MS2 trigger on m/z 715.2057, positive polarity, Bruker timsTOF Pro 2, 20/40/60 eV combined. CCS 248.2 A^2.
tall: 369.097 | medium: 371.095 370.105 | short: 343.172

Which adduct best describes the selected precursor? [2M+Na]+
Neutral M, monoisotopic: 346.1084
What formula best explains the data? C18H19ClN2O3
